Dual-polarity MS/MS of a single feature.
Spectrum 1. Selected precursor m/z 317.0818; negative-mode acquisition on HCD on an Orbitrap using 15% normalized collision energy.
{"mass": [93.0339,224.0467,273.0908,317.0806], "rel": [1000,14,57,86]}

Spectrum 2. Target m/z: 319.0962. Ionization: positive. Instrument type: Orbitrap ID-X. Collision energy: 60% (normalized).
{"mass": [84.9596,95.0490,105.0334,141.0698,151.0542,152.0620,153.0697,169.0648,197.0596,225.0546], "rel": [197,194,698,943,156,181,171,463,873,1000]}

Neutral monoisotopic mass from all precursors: 318.0891 from 317.0818 as [M-H]-, 318.0889 from 319.0962 as [M+H]+.
formula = C20H14O4
fragments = from the [M-H]- precursor, 273.0908 C19H13O2-, 93.0339 C6H5O-
class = Benzofurans / Benzofuranones
smiles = O1C(=O)c2ccccc2C1(c1ccc(O)cc1)c1ccc(O)cc1
name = phenolphthalein
